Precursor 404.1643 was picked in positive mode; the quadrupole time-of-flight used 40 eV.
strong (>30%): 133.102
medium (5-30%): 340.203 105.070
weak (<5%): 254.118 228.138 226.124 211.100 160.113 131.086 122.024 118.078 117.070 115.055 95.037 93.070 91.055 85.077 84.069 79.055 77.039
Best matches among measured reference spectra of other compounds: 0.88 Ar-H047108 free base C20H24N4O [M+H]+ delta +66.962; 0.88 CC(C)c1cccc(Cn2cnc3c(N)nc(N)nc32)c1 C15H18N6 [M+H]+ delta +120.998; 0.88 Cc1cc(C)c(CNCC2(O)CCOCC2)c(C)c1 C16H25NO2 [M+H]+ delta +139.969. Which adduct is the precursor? [M+H]+. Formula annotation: C20H25N3O4S. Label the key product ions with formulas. 133.102 C10H13+. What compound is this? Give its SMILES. Cc1cc(C)c(C)c(S(=O)(=O)N2CCN(C(=O)c3cc[nH]c(=O)c3)CC2)c1C. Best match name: 4-[4-(2,3,5,6-tetramethylbenzenesulfonyl)piperazine-1-carbonyl]-1,2-dihydropyridin-2-one.
